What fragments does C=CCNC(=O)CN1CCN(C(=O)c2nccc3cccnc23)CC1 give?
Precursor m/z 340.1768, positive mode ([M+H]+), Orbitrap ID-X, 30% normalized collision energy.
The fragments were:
# high (above 30% of base peak)
99.0917	131.0604	200.0821	255.1244
# mid (5-30%)
97.0760	98.0839	147.0554	182.1290	186.0665	340.1772
# low (below 5%)
70.0651	168.1134	226.0980	227.1296	237.1140	239.1296
